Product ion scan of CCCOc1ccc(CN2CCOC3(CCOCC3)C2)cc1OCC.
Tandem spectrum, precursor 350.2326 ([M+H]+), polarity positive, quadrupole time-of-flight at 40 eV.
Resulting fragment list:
strong (>30%): 123.0448 151.0762
medium (5-30%): 193.1233
CCS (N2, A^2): 193.6
